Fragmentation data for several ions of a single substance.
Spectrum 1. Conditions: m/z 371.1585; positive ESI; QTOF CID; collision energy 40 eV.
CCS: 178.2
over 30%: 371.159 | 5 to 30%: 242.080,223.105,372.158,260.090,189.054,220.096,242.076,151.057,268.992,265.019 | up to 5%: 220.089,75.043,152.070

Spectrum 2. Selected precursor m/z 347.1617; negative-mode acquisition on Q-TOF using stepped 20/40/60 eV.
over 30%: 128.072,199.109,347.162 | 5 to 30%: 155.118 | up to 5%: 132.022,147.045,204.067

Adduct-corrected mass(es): 348.1693 from 371.1585 as [M+Na]+, 348.1690 from 347.1617 as [M-H]-.
FORMULA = C18H24N2O5
FRAGMENTS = from the [M+Na]+ precursor, 242.080 C14H12NO3+, 223.105 C9H16N2NaO3+, 220.096 C12H14NO3+, 189.054 C11H9O3+, 75.043 C3H7O2+
SMILES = COc1ccccc1CC(=O)N(C)CC(=O)N1CCC(C(=O)O)CC1
